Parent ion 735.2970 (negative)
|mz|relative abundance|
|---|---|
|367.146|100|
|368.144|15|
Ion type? [2M-H]-
Proposed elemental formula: C16H24N4O4S
Instrument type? Bruker timsTOF Pro 2
Collision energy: 20 eV
Collision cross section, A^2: 257.9
